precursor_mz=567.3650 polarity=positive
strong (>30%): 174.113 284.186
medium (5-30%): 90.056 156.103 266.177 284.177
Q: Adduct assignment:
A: [2M+H]+
Q: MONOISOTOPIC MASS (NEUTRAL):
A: 283.1784
Q: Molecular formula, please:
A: C15H25NO4
Q: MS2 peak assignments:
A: 284.186 C15H26NO4+; 266.177 C15H24NO3+; 174.113 C8H16NO3+; 156.103 C8H14NO2+; 90.056 C3H8NO2+
Q: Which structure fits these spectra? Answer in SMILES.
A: O=C(O)CCN(C(=O)CC1CCCC1)C1CCOCC1
Q: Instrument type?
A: Bruker timsTOF Pro 2
Q: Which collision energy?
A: 40 eV
Q: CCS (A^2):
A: 231.5
